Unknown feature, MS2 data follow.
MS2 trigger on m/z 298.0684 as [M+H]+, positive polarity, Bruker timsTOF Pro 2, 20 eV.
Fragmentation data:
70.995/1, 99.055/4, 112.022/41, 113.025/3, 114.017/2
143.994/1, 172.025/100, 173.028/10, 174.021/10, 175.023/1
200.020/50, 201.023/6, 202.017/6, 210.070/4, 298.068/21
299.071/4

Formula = C12H15N3O2S2
Smiles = Cc1cc(NC(=O)C(C)SCc2csc(C)n2)on1
Name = N-(3-methyl-1,2-oxazol-5-yl)-2-{[(2-methyl-1,3-thiazol-4-yl)methyl]sulfanyl}propanamide
